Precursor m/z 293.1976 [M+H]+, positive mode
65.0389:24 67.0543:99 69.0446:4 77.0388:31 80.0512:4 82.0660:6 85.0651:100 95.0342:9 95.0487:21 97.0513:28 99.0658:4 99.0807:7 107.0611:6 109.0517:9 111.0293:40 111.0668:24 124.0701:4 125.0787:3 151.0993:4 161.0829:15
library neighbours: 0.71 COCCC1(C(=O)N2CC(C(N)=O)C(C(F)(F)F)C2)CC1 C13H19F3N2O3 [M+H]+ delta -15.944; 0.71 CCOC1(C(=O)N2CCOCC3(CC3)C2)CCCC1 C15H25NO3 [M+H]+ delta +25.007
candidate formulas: C15H24N4O2 (+1.4 ppm), C12H25FN4O3 (-2.6 ppm), C15H32OS2 (+3.0 ppm), C10H25ClN8 (+4.3 ppm), C8H21FN10O (+6.6 ppm); 10 CHNOPSFCl formulas within 10 ppm
formula: C15H24N4O2
smiles: COCCC1(C(=O)Nc2ncn(C3CCCCC3)n2)CC1
instrument: Bruker timsTOF Pro 2
collision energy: 60 eV
ccs: 173.8
